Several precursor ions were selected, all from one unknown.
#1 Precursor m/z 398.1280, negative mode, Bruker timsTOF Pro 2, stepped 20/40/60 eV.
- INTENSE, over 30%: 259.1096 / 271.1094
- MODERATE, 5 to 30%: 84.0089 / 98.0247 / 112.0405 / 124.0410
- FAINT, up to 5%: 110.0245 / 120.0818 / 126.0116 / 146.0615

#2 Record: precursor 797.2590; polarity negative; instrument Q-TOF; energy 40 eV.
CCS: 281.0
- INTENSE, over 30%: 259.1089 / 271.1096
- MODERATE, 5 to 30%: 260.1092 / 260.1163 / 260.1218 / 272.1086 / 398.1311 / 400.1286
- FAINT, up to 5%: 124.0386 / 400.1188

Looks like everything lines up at 399.1353 from 398.1280 as [M-H]-; 399.1331 from 797.2590 as [2M-H]- neutral.
FORMULA: C21H22ClN3O3
FRAGMENTS: from the [2M-H]- precursor, 259.1089 C14H15N2O3-
SMILES: Cc1cccc(C)c1NC(=O)CNC(=O)C1CC(=O)N(c2ccc(Cl)cc2)C1
NAME: 2-{[1-(4-chlorophenyl)-5-oxopyrrolidin-3-yl]formamido}-N-(2,6-dimethylphenyl)acetamide
